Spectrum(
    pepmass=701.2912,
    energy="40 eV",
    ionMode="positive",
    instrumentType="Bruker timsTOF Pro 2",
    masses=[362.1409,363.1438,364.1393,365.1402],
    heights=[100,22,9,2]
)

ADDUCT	[2M+Na]+
FORMULA	C17H25NO4S
